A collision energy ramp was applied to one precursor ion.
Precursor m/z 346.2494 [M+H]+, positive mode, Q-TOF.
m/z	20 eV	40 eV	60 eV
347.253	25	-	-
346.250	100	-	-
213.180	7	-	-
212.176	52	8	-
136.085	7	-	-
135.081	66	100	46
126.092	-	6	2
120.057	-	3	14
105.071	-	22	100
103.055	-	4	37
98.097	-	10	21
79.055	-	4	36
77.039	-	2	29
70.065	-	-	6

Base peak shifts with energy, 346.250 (C20H32N3O2+) first, then 105.071 (C8H9+) at the top of the ramp.
1. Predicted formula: C20H31N3O2
2. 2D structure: COc1ccccc1C(C)N1CCN(C(=O)C2CCCN(C)C2)CC1
